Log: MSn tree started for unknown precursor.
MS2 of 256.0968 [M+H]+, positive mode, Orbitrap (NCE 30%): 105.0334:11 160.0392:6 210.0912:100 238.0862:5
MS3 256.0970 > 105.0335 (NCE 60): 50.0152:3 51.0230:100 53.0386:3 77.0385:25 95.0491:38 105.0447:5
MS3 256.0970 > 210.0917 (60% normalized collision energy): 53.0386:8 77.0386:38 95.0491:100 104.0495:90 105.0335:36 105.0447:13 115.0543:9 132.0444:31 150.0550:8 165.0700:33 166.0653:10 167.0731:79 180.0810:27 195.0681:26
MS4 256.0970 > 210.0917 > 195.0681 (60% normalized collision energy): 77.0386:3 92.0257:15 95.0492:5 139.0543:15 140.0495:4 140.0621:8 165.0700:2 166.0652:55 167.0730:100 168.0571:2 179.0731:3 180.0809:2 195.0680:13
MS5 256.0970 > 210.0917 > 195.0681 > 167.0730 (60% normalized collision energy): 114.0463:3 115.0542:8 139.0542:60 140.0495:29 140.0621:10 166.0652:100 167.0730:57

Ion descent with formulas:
C15H14NO3+ -(C8H9NO2)-> C7H5O+
C15H14NO3+ -(CH2O2)-> C14H12NO+ -(CH3)-> C13H9NO+ -(CO)-> C12H9N+
Q: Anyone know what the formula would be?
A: C15H13NO3
Q: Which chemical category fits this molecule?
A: Benzenoids > Benzene and substituted derivatives > Benzophenones
Q: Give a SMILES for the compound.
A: Nc1c(CC(=O)O)cccc1C(=O)c1ccccc1
Q: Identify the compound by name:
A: Amfenac
